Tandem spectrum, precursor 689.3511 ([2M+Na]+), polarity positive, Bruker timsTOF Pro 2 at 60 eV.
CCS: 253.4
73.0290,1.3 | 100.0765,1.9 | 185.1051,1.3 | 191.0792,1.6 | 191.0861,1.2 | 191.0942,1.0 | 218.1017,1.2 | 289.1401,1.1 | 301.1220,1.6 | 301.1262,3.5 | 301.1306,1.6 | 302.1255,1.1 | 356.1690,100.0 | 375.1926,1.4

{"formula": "C16H23N5O3", "smiles": "CCc1noc(CC)c1CC(=O)N1CC(OC)CC1c1ncn[nH]1"}
